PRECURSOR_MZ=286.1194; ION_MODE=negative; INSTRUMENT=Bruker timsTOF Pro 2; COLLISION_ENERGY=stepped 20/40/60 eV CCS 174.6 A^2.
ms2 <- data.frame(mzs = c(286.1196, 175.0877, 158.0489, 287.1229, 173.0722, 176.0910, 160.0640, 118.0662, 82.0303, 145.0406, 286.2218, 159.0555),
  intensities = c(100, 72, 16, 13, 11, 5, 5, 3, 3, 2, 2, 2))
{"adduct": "[M-H]-", "neutral_mass": "287.1270", "precursor_ion": "C15H16N3O3-", "fragments": "175.0877 C10H11N2O-; 173.0722 C10H9N2O-; 158.0489 C9H6N2O-", "formula": "C15H17N3O3", "rdbe": "9", "groups": "amide, lactam, benzene ring", "smiles": "CN1CCc2ccc(NC(=O)C3CCC(=O)N3)cc2C1=O", "name": "N-(2-methyl-1-oxo-1,2,3,4-tetrahydroisoquinolin-7-yl)-5-oxopyrrolidine-2-carboxamide"}
